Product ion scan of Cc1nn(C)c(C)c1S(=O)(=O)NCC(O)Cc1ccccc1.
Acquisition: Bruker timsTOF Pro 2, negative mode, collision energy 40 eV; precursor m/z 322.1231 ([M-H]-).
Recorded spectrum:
  109.077 : 100
  173.039 : 91
  188.050 : 27
  212.050 : 12
  91.055 : 6
  230.061 : 4
  174.033 : 4
  79.981 : 2
Collision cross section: 177.0
